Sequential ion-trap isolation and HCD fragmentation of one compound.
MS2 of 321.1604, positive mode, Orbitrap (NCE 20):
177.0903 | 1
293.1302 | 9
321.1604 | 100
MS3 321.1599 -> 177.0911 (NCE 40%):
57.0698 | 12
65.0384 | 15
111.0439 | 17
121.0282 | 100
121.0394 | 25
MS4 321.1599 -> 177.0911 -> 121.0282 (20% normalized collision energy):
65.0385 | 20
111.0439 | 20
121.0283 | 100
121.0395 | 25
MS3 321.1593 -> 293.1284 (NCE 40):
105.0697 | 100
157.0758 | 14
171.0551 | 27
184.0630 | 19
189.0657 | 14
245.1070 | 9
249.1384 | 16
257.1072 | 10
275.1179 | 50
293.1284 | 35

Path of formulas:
C20H21N2O2+ -(C9H8N2)-> C11H13O2+ -(C4H8)-> C7H5O2+
C20H21N2O2+ -(C2H4)-> C18H17N2O2+
Q: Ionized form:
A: [M+H]+
Q: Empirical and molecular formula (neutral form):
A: C20H20N2O2
Q: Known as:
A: 4-isobutoxy-N-(5-quinolinyl)benzamide
Q: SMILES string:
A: CC(C)COc1ccc(C(=O)Nc2cccc3ncccc23)cc1
